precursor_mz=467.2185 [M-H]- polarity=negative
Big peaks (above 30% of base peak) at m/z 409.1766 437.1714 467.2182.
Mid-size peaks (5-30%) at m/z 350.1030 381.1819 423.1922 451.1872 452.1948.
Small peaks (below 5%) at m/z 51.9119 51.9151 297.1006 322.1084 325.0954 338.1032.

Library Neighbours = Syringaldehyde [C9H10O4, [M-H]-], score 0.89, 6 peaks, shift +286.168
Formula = C27H28N6O2
Precursor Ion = C27H27N6O2-
Fragments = 452.1948 C26H24N6O2-; 451.1872 C26H23N6O2-; 437.1714 C25H21N6O2-; 409.1766 C24H21N6O-; 381.1819 C23H21N6-
Groups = methoxy, tertiary amine, aniline nitrogen, benzene ring, piperazine, imidazole
Smiles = COc1ccc(-c2nc3ccc(-c4nc5ccc(N6CCN(C)CC6)cc5[nH]4)cc3[nH]2)cc1OC
Instrument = Orbitrap ID-X, MSn scans merged into one pseudo-MS2
Collision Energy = NCE 20/40/45/60 merged
